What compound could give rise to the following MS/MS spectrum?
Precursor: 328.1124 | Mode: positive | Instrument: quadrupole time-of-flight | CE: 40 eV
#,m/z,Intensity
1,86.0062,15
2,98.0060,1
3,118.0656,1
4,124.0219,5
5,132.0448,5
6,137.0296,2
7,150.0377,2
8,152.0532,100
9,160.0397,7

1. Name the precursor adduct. [M+H]+
2. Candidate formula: C17H17N3O2S
3. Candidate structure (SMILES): O=C(Cc1noc2ccccc12)NC1(c2nccs2)CCCC1
